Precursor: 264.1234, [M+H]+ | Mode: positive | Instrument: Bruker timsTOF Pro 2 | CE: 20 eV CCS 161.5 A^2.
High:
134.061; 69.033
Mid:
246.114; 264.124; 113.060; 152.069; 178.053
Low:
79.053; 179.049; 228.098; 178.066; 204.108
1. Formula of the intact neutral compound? C14H17NO4
2. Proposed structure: Cc1ccc(C(=O)O)cc1NC(=O)CC1CCOC1
